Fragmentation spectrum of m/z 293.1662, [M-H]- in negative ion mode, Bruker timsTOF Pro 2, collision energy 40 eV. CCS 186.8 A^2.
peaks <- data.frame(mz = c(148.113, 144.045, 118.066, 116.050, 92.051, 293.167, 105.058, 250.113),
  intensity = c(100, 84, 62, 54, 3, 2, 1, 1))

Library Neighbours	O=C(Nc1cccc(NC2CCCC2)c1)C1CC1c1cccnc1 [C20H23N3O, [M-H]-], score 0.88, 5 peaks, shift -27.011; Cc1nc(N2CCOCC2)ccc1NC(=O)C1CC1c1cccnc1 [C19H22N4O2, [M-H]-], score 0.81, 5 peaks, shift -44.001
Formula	C19H22N2O
Fragments	148.113 C10H14N-; 144.045 C9H6NO-; 118.066 C8H8N-
Smiles	CCCCc1ccc(NC(=O)C2CC2c2cccnc2)cc1
